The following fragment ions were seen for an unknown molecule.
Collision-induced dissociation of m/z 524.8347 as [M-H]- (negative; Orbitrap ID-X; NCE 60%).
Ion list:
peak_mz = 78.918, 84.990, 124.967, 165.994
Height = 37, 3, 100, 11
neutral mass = 525.8421
precursor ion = C13H5Br2F6N2O2S-
fragments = 165.994 C5H3F3NS-; 84.990 CF3O-; 78.918 Br-
diagnostic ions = 78.918 = bromide
formula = C13H6Br2F6N2O2S
rdbe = 8
class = Azoles / Thiazoles
groups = amide; benzene ring; thiazole; trifluoromethyl; aryl bromide
name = Thifluzamide
smiles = c1c(OC(F)(F)F)cc(Br)c(NC(=O)c2sc(C)nc2C(F)(F)F)c1Br
